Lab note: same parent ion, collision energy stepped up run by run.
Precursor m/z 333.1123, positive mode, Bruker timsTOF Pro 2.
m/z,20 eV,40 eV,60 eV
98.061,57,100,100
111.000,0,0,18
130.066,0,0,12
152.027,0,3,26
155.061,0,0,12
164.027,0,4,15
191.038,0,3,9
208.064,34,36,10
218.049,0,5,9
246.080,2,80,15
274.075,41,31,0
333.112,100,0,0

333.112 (C16H18ClN4O2+) dominates at low energy and 98.061 (C5H8NO+) at high energy.
{"adduct": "[M+H]+", "formula": "C16H17ClN4O2", "smiles": "Cc1cc(NC(=O)C2CCC(=O)N2C)nn1-c1cccc(Cl)c1", "name": "N-[1-(3-chlorophenyl)-5-methyl-1H-pyrazol-3-yl]-1-methyl-5-oxopyrrolidine-2-carboxamide"}
